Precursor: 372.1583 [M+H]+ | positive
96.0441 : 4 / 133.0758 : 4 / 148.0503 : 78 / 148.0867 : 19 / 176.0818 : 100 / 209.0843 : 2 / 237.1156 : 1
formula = C19H22ClN5O
fragments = 176.0818 C9H10N3O+, 148.0867 C8H10N3+, 148.0503 C7H6N3O+
class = Diazinanes / Piperazines
name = trazodone
smiles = O=c1n(CCCN2CCN(c3cccc(Cl)c3)CC2)nc2ccccn12
instrument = Orbitrap ID-X
collision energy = NCE 45%
